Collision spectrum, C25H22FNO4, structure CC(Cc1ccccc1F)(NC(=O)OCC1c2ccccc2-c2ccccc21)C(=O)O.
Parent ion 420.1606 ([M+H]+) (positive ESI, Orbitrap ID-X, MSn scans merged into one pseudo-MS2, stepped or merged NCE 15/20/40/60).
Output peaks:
97.0447 | 9; 109.0447 | 12; 115.0541 | 19; 117.0572 | 7; 133.0447 | 7; 135.0603 | 14; 150.0463 | 8; 152.0619 | 18; 152.0868 | 95; 178.0776 | 79; 179.0855 | 100; 198.0925 | 42
